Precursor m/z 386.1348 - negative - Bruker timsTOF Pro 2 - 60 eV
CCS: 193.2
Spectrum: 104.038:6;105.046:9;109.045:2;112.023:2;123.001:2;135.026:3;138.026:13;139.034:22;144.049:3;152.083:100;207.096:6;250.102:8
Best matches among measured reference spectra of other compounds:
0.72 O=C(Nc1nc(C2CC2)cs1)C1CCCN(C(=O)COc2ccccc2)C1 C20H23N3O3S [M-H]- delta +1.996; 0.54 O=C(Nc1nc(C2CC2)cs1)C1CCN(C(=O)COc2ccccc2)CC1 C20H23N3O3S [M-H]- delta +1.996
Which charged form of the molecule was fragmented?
[M-H]-
What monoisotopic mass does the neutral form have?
387.1417
Which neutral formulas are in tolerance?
C20H22FN3O2S (+1.0 ppm), C19H24ClF2NO3 (+2.1 ppm), C12H27ClN5O5P (-4.5 ppm), C18H26ClNO6 (-7.2 ppm), C17H26FN3O2S2 (-7.7 ppm); 109 CHNOPSFCl formulas within 10 ppm
Molecular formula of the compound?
C20H22FN3O2S
Parent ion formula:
C20H21FN3O2S-
Peak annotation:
250.102 C12H16N3OS-, 207.096 C11H15N2S-, 139.034 C6H7N2S-, 138.026 C6H6N2S-, 105.046 C6H5N2-
Compound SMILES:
O=C(Nc1nc(C2CC2)cs1)C1CCCN(C(=O)Cc2ccc(F)cc2)C1
